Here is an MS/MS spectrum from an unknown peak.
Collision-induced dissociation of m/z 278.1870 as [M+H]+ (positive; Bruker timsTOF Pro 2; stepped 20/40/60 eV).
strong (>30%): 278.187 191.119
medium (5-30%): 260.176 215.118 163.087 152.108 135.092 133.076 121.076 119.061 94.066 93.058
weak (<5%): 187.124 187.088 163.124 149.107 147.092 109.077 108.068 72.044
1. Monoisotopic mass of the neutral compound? 277.1790
2. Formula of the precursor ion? C15H24N3O2+
3. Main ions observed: 260.176 C15H22N3O+; 191.119 C11H15N2O+; 135.092 C8H11N2+; 121.076 C7H9N2+; 94.066 C6H8N+
4. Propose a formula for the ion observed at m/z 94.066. C6H8N+
5. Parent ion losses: H2O (water) to 260.176
6. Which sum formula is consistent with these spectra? C15H23N3O2
7. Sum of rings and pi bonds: 6
8. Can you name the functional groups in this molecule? amide; alcohol; pyridine; piperidine
9. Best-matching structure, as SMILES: C(C(=O)N(C)C)C1(O)CCCN(c2ccncc2C)C1
